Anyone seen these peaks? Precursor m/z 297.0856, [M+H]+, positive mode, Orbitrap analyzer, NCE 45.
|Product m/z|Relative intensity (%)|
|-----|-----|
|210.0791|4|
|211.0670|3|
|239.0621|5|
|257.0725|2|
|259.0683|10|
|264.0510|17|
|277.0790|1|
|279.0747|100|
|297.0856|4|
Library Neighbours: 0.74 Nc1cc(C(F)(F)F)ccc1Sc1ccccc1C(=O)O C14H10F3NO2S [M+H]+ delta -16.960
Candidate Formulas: C11H12F4N2O3 (-0.3 ppm), C8H17Cl2F3N4 (+0.3 ppm), C12H16F3O3P (-2.0 ppm), C14H11F3N2O2 (+3.6 ppm); 24 CHNOPSFCl formulas within 5 ppm
Formula: C14H11F3N2O2
Fragments: 279.0747 C14H10F3N2O+; 264.0510 C13H7F3N2O+; 259.0683 C14H9F2N2O+; 239.0621 C14H8FN2O+; 210.0791 C13H10N2O+
Name: Flunixin
Smiles: c1(C)c(Nc2ncccc2C(=O)O)cccc1C(F)(F)F
